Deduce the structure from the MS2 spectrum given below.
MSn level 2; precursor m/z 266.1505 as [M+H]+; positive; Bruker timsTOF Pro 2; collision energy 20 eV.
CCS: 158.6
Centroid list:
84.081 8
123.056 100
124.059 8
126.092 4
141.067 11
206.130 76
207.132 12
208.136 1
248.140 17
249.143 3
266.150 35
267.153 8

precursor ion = C13H20N3O3+
fragments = 248.140 C13H18N3O2+; 206.130 C11H16N3O+; 126.092 C7H12NO+; 123.056 C6H7N2O+; 84.081 C5H10N+
formula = C13H19N3O3
rdbe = 6
name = 2-[1-(1,5-dimethyl-1H-pyrazole-3-carbonyl)piperidin-2-yl]acetic acid
smiles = Cc1cc(C(=O)N2CCCCC2CC(=O)O)nn1C
